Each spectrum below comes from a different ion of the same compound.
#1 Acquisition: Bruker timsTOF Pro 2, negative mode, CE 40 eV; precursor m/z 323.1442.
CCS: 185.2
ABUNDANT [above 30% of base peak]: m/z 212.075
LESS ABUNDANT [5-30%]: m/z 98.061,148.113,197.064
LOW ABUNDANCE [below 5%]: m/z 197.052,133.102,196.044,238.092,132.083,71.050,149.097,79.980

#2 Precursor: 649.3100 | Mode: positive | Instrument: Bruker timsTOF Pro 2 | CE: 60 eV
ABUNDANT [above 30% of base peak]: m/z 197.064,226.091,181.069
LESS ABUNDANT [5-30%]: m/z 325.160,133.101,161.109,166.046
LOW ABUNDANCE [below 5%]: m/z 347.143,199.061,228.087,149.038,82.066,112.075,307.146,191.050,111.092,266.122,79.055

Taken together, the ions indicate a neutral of 324.1515 from 323.1442 as [M-H]-, 324.1514 from 649.3100 as [2M+H]+.
Top-ranked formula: C16H24N2O3S
Peak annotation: from the [M-H]- precursor, 212.075 C10H14NO2S-; 197.064 C10H13O2S-; 197.052 C9H11NO2S-; 133.102 C10H13-; 98.061 C5H8NO-
Assigned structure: C=CCNC(=O)CCNS(=O)(=O)c1ccc(C(C)(C)C)cc1
Compound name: 3-(4-tert-butylbenzenesulfonamido)-N-(prop-2-en-1-yl)propanamide
